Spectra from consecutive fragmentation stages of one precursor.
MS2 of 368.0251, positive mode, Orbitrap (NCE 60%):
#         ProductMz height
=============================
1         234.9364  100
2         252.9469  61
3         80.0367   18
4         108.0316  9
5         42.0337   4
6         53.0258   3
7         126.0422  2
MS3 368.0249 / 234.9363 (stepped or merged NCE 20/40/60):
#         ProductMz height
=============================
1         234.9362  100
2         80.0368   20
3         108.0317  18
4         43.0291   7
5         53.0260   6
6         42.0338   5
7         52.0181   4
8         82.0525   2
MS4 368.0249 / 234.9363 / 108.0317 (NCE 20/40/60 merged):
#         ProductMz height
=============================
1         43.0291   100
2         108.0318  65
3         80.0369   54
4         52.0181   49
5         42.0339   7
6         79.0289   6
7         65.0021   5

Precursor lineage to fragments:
C14H15IN3O+, minus C9H11N gives C5H4IN2O+, minus I gives C5H4N2O+
Adduct: [M+H]+
Formula: C14H14IN3O
Smiles: CC1Cc2ccccc2N1C(=O)c1nn(C)cc1I
